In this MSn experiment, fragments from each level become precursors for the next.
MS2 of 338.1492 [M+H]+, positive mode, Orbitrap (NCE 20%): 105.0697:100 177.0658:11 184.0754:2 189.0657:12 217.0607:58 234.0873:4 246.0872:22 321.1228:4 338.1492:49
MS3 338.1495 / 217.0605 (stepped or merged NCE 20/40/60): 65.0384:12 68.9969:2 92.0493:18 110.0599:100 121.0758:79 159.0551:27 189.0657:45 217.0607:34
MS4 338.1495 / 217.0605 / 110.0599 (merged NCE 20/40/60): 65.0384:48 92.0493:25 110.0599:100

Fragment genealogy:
C19H20N3O3+, minus C8H11N gives C11H9N2O3+
Deduce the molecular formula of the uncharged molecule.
C19H19N3O3
Structural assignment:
Cc1ccc(CNC(=O)COc2cc(=O)n3cccc(C)c3n2)cc1
